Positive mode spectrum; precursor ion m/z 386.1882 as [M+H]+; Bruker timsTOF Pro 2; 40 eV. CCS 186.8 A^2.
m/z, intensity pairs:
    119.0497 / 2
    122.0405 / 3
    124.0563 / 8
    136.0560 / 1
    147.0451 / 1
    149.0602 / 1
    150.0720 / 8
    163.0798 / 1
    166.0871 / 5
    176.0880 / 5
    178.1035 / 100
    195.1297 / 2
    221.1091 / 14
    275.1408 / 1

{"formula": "C21H24FN3O3", "smiles": "O=C(NCC1COc2ccccc2O1)NC1CCN(c2ccc(F)cc2)CC1"}
